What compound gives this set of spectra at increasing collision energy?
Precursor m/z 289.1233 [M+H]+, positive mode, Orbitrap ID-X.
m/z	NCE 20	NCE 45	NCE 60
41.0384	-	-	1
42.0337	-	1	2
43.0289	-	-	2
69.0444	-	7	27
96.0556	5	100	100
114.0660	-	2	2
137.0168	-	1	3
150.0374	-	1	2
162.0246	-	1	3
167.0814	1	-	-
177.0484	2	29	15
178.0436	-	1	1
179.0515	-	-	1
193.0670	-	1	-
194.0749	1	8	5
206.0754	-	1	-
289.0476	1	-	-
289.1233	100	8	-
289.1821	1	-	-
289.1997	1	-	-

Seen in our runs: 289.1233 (C13H17N6S+) tops the low-energy scan, 96.0556 (C4H6N3+) tops the high-energy scan.
FRAGMENTS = 177.0484 C9H9N2S+; 96.0556 C4H6N3+
FORMULA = C13H16N6S
SMILES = CCc1cc2c(NCc3cnn(C)n3)nc(C)nc2s1
